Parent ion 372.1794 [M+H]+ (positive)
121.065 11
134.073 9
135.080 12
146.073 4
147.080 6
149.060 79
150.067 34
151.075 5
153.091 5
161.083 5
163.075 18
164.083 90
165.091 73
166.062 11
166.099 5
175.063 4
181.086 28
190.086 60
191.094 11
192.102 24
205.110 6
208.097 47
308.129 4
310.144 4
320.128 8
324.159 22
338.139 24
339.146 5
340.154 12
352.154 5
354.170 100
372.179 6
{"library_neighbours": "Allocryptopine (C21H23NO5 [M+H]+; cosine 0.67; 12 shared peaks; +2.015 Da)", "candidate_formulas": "C16H25F4NO4 (+0.4 ppm), C16H34ClNO2S2 (+0.5 ppm), C16H26ClN5O3 (-0.8 ppm), C21H25NO5 (-3.1 ppm), C14H25N7O3S (-4.9 ppm); 31 CHNOPSFCl formulas within 5 ppm", "formula": "C21H25NO5", "fragments": "354.170 C21H24NO4+, 338.139 C20H20NO4+, 208.097 C11H14NO3+, 190.086 C11H12NO2+, 165.091 C10H13O2+, 164.083 C10H12O2+, 150.067 C9H10O2+, 149.060 C9H9O2+", "neutral_losses": "H2O (water) to 354.170", "name": "Corynoxidine", "smiles": "COc1cc2c(cc1OC)C1Cc3ccc(OC)c(OC)c3C[N+]1([O-])CC2", "reported_from": "Stephania rotunda, Stephania glabra and others", "instrument": "Orbitrap ID-X", "collision_energy": "NCE 45"}
